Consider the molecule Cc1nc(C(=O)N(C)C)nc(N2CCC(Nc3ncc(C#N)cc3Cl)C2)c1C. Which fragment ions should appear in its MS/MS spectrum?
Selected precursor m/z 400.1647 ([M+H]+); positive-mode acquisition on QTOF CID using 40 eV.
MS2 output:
Ion m/z	Abund	assignment
122.072	4.5	C6H8N3+
134.073	2.5
163.099	9.5
174.103	19.9	C10H12N3+
178.018	24.4	C8H5ClN3+
189.022	3.9	C10H6ClN2+
195.125	9.3	C9H15N4O+
204.034	4.5	C10H7ClN3+
206.048	100.0	C10H9ClN3+
207.125	4.5	C10H15N4O+
219.125	2.2
247.157	22.8	C13H19N4O+
291.136	2.5
299.082	5.0	C14H12ClN6+
327.113	10.6	C16H16ClN6+
400.167	17.0	C19H23ClN7O+
